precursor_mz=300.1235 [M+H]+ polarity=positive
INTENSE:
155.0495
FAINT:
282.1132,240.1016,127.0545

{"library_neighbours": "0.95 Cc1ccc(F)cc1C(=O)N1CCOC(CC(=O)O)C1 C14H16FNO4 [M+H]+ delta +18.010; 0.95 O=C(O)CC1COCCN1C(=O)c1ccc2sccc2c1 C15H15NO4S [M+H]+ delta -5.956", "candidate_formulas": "C12H20F3NO2S (-1.5 ppm), C17H17NO4 (+1.6 ppm), C12H26ClNOS2 (+6.0 ppm), C8H16F3N7S (+7.4 ppm); 34 CHNOPSFCl formulas within 10 ppm", "formula": "C17H17NO4", "fragments": "155.0495 C11H7O+", "rdbe": "10", "smiles": "O=C(O)CC1COCCN1C(=O)c1cccc2ccccc12", "instrument": "Bruker timsTOF Pro 2", "collision_energy": "20 eV", "ccs": "246.2"}
